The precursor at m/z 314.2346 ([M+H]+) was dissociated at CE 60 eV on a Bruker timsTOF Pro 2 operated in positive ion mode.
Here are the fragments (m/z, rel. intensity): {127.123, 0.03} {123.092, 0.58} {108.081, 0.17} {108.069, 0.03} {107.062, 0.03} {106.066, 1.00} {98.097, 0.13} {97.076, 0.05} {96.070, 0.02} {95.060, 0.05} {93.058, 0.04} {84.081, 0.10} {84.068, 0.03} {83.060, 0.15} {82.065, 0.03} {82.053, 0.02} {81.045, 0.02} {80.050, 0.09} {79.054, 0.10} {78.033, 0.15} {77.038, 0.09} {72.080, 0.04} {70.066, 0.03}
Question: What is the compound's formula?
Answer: C18H27N5
Question: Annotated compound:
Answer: 1-[1-(1-methyl-1H-imidazol-2-yl)propyl]-4-[1-(pyridin-3-yl)ethyl]piperazine
Question: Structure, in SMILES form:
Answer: CCC(c1nccn1C)N1CCN(C(C)c2cccnc2)CC1
